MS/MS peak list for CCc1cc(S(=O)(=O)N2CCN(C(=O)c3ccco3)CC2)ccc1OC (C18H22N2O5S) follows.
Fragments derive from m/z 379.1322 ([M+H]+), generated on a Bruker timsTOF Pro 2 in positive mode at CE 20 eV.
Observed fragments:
95.0130 6
135.0809 8
151.0761 5
163.0807 11
179.0822 31
199.0429 100
201.0404 6
311.1071 7
379.1332 95
